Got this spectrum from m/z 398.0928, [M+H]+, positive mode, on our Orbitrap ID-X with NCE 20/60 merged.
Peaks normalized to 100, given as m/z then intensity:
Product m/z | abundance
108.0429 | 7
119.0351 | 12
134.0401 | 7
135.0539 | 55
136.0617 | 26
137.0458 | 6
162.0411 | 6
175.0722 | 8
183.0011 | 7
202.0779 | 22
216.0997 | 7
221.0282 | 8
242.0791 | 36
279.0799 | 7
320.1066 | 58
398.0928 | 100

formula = C18H13ClFN7O
precursor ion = C18H14ClFN7O+
fragments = 320.1066 C16H11FN7+; 242.0791 C10H8N7O+; 202.0779 C11H9FN3+
smiles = Cc1nn(-c2ncnc3nc[nH]c23)c2c1C(c1ccc(F)cc1Cl)CC(=O)N2
name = TM-N1324
